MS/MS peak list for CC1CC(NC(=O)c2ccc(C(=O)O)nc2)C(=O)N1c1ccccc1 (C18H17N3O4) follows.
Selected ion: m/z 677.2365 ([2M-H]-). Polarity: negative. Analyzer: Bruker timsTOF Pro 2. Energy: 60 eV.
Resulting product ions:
strong (>30%): 294.124 [C17H16N3O2-] 187.087 [C11H11N2O-]
medium (5-30%): 92.051 [C6H6N-] 215.082 [C12H11N2O2-] 267.115
weak (<5%): 147.057 [C8H7N2O-] 175.052 [C9H7N2O2-]
Ion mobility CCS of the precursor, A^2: 254.9
